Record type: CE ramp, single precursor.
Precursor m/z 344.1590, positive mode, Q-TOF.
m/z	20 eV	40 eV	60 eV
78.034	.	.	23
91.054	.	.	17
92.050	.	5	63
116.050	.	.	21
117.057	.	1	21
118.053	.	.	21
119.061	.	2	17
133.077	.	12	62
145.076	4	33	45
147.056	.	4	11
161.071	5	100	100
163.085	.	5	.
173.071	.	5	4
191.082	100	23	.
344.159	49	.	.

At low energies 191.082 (C10H11N2O2+) dominates the spectrum; 161.071 (C9H9N2O+) does so at high energies.
ADDUCT	[M+H]+
FRAGMENTS	191.082 C10H11N2O2+; 161.071 C9H9N2O+; 147.056 C8H7N2O+; 145.076 C9H9N2+; 133.077 C8H9N2+; 119.061 C7H7N2+; 118.053 C7H6N2+; 117.057 C8H7N+
FORMULA	C16H20F3N3O2
SMILES	O=C(c1cccnc1N1CCOCC1)N1CCCC(C(F)(F)F)C1
